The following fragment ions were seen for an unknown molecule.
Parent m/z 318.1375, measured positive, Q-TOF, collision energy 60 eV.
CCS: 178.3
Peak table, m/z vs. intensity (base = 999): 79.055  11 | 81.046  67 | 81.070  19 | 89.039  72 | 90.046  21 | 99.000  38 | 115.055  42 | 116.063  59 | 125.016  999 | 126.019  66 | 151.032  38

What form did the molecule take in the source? [M+H]+
Assign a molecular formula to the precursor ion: C17H21ClN3O+
Going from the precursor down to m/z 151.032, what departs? C8H13N3O
Molecular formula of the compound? C17H20ClN3O
Rings/DBs: 9
Functional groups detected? amide, benzene ring, imidazole, aryl chloride
Predicted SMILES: O=C(NCc1ncc[nH]1)C1(c2cccc(Cl)c2)CCCCC1
Annotated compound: 1-(3-chlorophenyl)-N-[(1H-imidazol-2-yl)methyl]cyclohexane-1-carboxamide
